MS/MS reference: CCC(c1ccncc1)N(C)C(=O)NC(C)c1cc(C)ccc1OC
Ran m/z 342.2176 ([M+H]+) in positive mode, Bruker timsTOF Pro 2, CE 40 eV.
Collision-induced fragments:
strong (>30%): 149.108 [C9H13N2+] 149.097 [C10H13O+] 119.086 [C9H11+]
medium (5-30%): 134.073 [C7H8N3+] 117.070 [C9H9+] 91.055 [C7H7+]
weak (<5%): 194.129 [C10H16N3O+] 137.084 122.084 [C7H10N2+] 121.077 [C7H9N2+] 108.081 [C7H10N+] 93.070 [C7H9+] 80.050 [C5H6N+]
CCS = 186.9
